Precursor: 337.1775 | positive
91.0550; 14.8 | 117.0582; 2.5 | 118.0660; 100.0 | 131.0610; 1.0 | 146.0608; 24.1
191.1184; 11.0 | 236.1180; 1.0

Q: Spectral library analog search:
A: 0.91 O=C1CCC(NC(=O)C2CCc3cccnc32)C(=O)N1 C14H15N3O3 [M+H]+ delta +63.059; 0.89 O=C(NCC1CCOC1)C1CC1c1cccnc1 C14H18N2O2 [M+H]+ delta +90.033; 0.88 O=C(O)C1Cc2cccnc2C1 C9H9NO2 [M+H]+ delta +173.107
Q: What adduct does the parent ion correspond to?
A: [M+H]+
Q: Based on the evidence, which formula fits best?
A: C18H20N6O
Q: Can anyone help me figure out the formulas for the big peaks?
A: 191.1184 C11H15N2O+, 146.0608 C9H8NO+, 118.0660 C8H8N+, 91.0550 C7H7+
Q: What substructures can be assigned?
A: amide; aniline nitrogen; benzene ring
Q: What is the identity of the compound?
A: N,N-dimethyl-2-(2-{[(1-phenyl-1H-1,2,3,4-tetrazol-5-yl)methyl]amino}phenyl)acetamide
Q: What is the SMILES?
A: CN(C)C(=O)Cc1ccccc1NCc1nnnn1-c1ccccc1
Q: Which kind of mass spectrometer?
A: Bruker timsTOF Pro 2
Q: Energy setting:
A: 20/40/60 eV combined
Q: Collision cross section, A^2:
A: 178.2
